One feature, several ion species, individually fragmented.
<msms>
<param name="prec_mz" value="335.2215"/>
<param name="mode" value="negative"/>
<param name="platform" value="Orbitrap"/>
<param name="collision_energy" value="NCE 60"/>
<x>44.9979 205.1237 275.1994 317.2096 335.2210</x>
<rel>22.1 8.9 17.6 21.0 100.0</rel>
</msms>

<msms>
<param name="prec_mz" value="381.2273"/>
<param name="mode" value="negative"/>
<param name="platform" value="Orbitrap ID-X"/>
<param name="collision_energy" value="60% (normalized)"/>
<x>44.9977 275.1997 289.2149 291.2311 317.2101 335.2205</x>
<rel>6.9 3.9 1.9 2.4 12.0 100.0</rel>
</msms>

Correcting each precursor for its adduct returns 336.2288 from 335.2215 as [M-H]-; 336.2291 from 381.2273 as [M+HCOO]-.
1. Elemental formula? C20H32O4
2. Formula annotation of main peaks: from the [M-H]- precursor, 317.2096 C20H29O3-; 275.1994 C18H27O2-; 44.9979 CHO2-
3. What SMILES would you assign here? C=C1CCC2C(C)(C(=O)O)CCCC2(C)C1CCC(C)CC(=O)O
4. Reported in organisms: Pinus sylvestris, Pinus merkusii, Pinus nigra, among others
